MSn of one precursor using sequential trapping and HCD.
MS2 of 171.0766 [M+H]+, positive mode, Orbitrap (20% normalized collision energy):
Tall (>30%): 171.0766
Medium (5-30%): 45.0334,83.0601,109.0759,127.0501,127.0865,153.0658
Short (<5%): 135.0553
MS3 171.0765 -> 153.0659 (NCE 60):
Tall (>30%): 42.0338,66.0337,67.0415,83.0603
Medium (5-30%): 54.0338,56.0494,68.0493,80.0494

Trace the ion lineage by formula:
C7H11N2O3+ -(H2O)-> C7H9N2O2+
Determine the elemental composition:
C7H10N2O3
Structure, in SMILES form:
Cc1nn(CCO)cc1C(=O)O
